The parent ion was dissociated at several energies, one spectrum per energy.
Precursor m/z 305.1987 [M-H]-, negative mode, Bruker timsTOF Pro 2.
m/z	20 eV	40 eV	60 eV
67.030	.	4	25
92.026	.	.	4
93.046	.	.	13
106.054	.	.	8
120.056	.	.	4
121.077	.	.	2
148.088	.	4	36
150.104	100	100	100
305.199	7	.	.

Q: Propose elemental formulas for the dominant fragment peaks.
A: 150.104 C8H12N3-, 148.088 C8H10N3-, 93.046 C5H5N2-, 67.030 C3H3N2-
Q: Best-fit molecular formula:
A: C16H26N4O2
Q: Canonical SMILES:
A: COC1CCC(NC(=O)N2CCCCC2c2cc[nH]n2)CC1
